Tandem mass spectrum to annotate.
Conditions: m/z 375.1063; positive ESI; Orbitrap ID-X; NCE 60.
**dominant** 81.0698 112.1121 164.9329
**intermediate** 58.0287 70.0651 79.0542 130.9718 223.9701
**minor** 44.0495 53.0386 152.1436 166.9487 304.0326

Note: [M+H]+ assumed; M = 375.1063 - 1.0073 = 374.0990 Da.
Q: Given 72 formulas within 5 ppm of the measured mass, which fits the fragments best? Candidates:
C12H21ClF2N4O3S -0.2 ppm, 99%
C17H24Cl2N2OS +1.0 ppm, 100%
C16H24ClN2O2PS +1.5 ppm, 100%
C14H25Cl2FN2O2S -2.0 ppm, 99%
Coverage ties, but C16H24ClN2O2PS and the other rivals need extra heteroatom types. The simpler C17H24Cl2N2OS is right (+1.0 ppm; RDBE 6).
Observed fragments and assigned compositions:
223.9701 C7H8Cl2NOS+, loss of C10H17N
164.9329 C5H3Cl2S+, loss of C12H22N2O
130.9718 C5H4ClS+, loss of C12H21ClN2O
112.1121 C7H14N+, loss of C10H11Cl2NOS
81.0698 C6H9+, loss of C11H16Cl2N2OS
79.0542 C6H7+, loss of C11H18Cl2N2OS
70.0651 C4H8N+, loss of C13H17Cl2NOS; pyrrolinium (proline/pyrrolidine immonium)
58.0287 C2H4NO+, loss of C15H21Cl2NS
Here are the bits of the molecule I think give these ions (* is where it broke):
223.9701 *N(C)C(=O)Cc1cc(Cl)sc1Cl
164.9329 *Cc1cc(Cl)sc1Cl
81.0698 *C1CCCCC1*
79.0542 *C1CCCCC1*
Match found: C17H24Cl2N2OS / s1c(Cl)cc(CC(=O)N(C)C2CCCCC2N2CCCC2)c1Cl
